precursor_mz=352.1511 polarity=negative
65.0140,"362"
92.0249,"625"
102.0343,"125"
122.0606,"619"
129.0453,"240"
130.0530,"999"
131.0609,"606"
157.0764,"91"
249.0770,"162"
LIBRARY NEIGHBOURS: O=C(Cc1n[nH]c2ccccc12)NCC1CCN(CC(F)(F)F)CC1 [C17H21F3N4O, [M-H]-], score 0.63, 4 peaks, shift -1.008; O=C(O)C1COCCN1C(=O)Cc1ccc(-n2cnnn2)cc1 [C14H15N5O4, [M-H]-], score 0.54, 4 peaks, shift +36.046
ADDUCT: [M-H]-
FORMULA: C17H19N7O2
FRAGMENTS: 131.0609 C8H7N2-, 130.0530 C8H6N2-, 122.0606 C7H8NO-, 92.0249 C4H2N3-, 65.0140 C3HN2-
INSTRUMENT: Orbitrap ID-X
COLLISION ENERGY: 60% (normalized)
